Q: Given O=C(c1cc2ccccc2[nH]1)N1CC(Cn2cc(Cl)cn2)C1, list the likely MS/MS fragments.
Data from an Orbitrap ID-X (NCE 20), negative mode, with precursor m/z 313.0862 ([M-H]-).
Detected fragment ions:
Big peaks:
313.0863
Mid-size peaks:
100.9909
Small peaks:
116.0503 171.0560
